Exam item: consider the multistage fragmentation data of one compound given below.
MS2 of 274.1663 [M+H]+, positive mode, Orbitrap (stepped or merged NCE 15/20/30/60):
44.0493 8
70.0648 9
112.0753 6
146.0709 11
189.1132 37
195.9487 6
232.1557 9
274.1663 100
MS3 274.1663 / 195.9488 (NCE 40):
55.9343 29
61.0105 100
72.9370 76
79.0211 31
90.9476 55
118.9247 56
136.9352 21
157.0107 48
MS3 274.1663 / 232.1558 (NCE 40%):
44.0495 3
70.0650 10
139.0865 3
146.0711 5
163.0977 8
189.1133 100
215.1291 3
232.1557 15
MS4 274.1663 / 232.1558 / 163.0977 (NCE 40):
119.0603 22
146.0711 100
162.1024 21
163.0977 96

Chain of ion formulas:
C14H20N5O+, minus C2H2O gives C12H18N5+, minus C4H7N gives C8H11N4+
{"formula": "C14H19N5O", "smiles": "CC(=O)N1CCN(c2ncnc3[nH]c(C)c(C)c23)CC1"}
